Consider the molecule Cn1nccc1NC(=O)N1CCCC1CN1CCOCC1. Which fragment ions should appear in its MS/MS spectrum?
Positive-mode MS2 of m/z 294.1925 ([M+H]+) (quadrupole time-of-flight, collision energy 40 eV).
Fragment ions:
strong (>30%): 84.081 [C5H10N+] 124.051 [C5H6N3O+] 207.125 [C10H15N4O+]
weak (<5%): 82.065 [C5H8N+] 96.056 [C4H6N3+] 100.076 [C5H10NO+] 112.076 [C6H10NO+] 171.150 [C9H19N2O+] 197.129 [C10H17N2O2+]
